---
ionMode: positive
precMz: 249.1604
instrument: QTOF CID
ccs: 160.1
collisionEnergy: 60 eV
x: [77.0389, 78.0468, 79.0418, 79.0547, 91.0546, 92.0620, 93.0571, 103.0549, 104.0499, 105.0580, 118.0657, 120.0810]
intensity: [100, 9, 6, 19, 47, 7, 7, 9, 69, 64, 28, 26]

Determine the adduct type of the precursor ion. [M+H]+. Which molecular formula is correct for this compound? C14H20N2O2. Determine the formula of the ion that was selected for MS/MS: C14H21N2O2+. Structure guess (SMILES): CN(C)c1cccc(C(=O)NCC2CCCO2)c1. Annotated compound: 3-(dimethylamino)-N-[(oxolan-2-yl)methyl]benzamide.
